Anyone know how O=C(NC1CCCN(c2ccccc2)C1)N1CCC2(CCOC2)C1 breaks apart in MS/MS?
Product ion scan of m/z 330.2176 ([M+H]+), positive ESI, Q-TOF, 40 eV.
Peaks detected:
m/z	Intensity
93.0700	35
104.0496	46
106.0650	24
111.0807	35
126.0551	27
128.1073	57
132.0812	149
154.0866	28
158.0967	105
160.1124	1000
203.1184	401
237.1602	33
